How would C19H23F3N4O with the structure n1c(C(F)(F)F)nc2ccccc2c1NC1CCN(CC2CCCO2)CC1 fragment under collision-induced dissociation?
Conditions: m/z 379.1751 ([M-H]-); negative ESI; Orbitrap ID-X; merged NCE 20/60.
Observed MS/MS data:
large (30-100%) at m/z 379.175 [C19H22F3N4O-]	238.059 [C11H7F3N3-]	212.044 [C9H5F3N3-].
medium (5-30%) at m/z 142.041 [C8H4N3-].
small (0-5%) at m/z 211.049 [C10H6F3N2-]	210.028 [C9H3F3N3-].
